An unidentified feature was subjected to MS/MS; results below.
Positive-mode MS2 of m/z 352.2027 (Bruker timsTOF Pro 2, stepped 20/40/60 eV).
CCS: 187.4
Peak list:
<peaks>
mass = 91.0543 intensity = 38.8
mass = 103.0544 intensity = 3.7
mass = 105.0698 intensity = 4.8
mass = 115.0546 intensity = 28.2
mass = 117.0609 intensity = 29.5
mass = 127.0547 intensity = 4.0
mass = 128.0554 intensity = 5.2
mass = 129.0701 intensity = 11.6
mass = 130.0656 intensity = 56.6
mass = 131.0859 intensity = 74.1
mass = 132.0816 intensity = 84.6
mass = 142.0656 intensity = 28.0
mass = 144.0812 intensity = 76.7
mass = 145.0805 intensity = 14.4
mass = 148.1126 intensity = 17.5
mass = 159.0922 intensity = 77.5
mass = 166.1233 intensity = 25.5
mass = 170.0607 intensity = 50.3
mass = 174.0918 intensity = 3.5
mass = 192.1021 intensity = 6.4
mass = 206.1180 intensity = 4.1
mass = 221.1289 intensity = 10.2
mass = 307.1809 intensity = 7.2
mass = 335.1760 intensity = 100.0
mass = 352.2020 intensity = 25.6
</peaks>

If [M+H]+ is correct, the neutral compound is 352.2027 - 1.0073 = 351.1954 Da.
How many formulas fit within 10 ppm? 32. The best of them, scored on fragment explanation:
C21H25N3O2 +2.1 ppm, 94%
C16H26ClN7 +4.6 ppm, 89%
C14H22FN9O +6.5 ppm, 92%
Record: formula C21H25N3O2; mass accuracy +2.1 ppm; RDBE 11; chosen by fragment support.
Here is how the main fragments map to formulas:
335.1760 C21H23N2O2+, loss of ammonia (H3N)
159.0922 C10H11N2+, loss of C11H15NO2; tryptophan immonium
144.0812 C10H10N+, loss of C11H16N2O2
132.0816 C9H10N+, loss of C12H16N2O2
131.0859 C10H11+, loss of C11H15N3O2
Annotation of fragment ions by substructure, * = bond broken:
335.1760 *C(Cc1c[nH]c2ccccc12)C(=O)NCC(CCO)c1ccccc1
159.0922 *C(N)Cc1c[nH]c2ccccc12
144.0812 *C(*)Cc1c[nH]c2ccccc12
132.0816 *Cc1c[nH]c2ccccc12
Structure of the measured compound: (2R)-2-amino-N-(4-hydroxy-2-phenylbutyl)-3-(1H-indol-3-yl)propanamide, C21H25N3O2, NC(Cc1c[nH]c2ccccc12)C(=O)NCC(CCO)c1ccccc1.
